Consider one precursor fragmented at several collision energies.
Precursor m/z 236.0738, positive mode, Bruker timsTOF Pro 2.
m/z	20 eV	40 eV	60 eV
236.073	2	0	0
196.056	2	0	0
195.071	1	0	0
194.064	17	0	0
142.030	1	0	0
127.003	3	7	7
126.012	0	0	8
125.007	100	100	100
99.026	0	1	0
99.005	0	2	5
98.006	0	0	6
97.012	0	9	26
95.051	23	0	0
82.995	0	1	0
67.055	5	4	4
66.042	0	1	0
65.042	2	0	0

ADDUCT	[M+H-CH3OH]+
FORMULA	C13H17NO3S
NAME	methyl 3-cyclopropyl-3-[(3-methylthiophen-2-yl)formamido]propanoate
SMILES	COC(=O)CC(NC(=O)c1sccc1C)C1CC1
